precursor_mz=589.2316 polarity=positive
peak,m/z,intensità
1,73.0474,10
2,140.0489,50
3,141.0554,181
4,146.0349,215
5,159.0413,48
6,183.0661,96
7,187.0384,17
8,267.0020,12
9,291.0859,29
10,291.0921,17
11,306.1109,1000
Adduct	[2M+Na]+
Formula	C17H17NO3
Smiles	C1Cc2ccccc2N1C(=O)COc1ccccc1OC
Instrument	Bruker timsTOF Pro 2
Collision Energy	60 eV
Ccs	231.8
